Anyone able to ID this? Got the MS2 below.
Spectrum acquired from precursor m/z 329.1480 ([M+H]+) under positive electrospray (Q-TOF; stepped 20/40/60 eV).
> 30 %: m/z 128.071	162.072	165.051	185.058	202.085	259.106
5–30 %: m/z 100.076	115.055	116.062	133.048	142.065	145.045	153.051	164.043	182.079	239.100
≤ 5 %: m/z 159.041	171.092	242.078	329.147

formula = C16H19F3N2O2
rdbe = 7
smiles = CCCC(=O)NCC(=O)NC1CC1c1ccccc1C(F)(F)F
